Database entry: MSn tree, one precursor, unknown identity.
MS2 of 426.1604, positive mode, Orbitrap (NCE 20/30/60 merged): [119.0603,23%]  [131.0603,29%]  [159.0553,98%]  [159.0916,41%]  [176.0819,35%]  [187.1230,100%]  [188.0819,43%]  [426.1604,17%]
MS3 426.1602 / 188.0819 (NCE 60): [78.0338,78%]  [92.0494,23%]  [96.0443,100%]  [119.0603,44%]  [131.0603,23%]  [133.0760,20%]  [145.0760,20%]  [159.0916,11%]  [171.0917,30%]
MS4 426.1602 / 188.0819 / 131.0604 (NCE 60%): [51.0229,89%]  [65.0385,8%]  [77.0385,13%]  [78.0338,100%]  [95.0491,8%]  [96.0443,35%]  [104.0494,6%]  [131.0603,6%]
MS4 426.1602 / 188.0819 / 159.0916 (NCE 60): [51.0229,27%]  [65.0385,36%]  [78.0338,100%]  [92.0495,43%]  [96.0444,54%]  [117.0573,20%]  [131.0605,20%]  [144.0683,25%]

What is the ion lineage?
C21H24N5O3S+, minus C11H14N2O2S gives C10H10N3O+, minus C2H3NO gives C8H7N2+
1. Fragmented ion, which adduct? [M+H]+
2. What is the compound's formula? C21H23N5O3S
3. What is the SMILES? Cc1nc2ccccn2c1C(=O)N1CCC(N2c3ccccc3N(C)S2(=O)=O)CC1
